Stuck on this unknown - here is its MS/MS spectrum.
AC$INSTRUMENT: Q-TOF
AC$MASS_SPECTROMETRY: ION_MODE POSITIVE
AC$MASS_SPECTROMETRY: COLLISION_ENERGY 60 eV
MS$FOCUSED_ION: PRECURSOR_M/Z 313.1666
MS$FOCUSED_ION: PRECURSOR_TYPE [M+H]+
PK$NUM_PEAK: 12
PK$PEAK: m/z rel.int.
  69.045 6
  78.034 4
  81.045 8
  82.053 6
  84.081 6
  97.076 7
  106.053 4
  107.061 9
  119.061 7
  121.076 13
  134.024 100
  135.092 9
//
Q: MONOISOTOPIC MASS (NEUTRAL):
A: 312.1586
Q: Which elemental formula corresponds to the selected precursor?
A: C17H21N4O2+
Q: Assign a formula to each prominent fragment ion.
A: 134.024 C7H4NO2+; 121.076 C7H9N2+; 107.061 C6H7N2+
Q: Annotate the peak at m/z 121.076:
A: C7H9N2+
Q: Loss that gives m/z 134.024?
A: C10H17N3
Q: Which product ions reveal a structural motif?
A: 84.081 = tetrahydropyridinium (piperidine type)
Q: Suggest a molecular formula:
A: C17H20N4O2
Q: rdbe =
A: 10
Q: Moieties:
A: amide; nitrile; piperidine; furan; imidazole
Q: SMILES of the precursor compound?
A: CCn1ccnc1C1CCCCN1C(=O)c1cc(C#N)oc1C
